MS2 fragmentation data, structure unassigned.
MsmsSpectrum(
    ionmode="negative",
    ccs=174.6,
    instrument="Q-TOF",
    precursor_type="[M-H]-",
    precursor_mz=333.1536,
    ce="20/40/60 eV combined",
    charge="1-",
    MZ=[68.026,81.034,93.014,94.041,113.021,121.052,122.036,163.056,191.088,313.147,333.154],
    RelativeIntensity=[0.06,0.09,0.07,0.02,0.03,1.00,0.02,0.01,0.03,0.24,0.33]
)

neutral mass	334.1605
precursor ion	C17H19F2N4O-
fragments	313.147 C17H18FN4O-, 121.052 C5H5N4-, 93.014 C6H2F-, 68.026 C2H2N3-
neutral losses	FH (hydrogen fluoride) to 313.147
formula	C17H20F2N4O
rdbe	9
groups	amide, benzene ring, aryl fluoride
smiles	O=C(CCc1nnc[nH]1)NC1(c2ccc(F)cc2F)CCCCC1
